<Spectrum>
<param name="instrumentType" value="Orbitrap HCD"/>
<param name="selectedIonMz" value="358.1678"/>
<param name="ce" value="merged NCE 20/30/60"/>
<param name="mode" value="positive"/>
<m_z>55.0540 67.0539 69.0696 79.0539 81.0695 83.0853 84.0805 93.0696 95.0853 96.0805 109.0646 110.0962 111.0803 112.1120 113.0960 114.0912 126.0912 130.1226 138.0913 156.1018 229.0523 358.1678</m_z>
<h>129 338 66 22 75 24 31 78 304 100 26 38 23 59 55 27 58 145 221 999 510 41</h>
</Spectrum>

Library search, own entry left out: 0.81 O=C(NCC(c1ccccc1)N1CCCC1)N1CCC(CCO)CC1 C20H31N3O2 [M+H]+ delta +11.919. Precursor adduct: [M+H]+. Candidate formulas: C15H29F2NO2S2 (-0.7 ppm), C18H20FN5O2 (+1.2 ppm), C13H23F4N5S (-1.4 ppm), C17H24FNO6 (+4.9 ppm); 25 CHNOPSFCl formulas within 5 ppm. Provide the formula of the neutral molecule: C18H20FN5O2. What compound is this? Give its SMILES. N#Cc1c(F)cccc1-n1ccc(NC(=O)N2CCC(CCO)CC2)n1.
